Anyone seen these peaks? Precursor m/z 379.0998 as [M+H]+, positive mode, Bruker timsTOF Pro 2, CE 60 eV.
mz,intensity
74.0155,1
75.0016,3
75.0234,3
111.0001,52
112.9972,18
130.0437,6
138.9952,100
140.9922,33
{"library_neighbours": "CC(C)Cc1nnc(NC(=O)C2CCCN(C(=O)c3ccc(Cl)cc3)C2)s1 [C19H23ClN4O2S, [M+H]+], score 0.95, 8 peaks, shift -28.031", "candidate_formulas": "C17H19ClN4O2S (+2.1 ppm), C17H18F4O3S (+3.3 ppm), C12H13F3N6O5 (+6.8 ppm), C14H14F4N4O4 (-6.9 ppm), C9H18Cl2F2N8O2 (+7.2 ppm); 160 CHNOPSFCl formulas within 10 ppm", "formula": "C17H19ClN4O2S", "fragments": "138.9952 C7H4ClO+; 130.0437 C4H8N3S+; 111.0001 C6H4Cl+; 75.0234 C6H3+", "groups": "amide, benzene ring, piperidine, aryl chloride", "name": "1-(4-chlorobenzoyl)-N-(5-ethyl-1,3,4-thiadiazol-2-yl)piperidine-3-carboxamide", "smiles": "c1cc(Cl)ccc1C(=O)N1CCCC(C(=O)Nc2nnc(CC)s2)C1"}
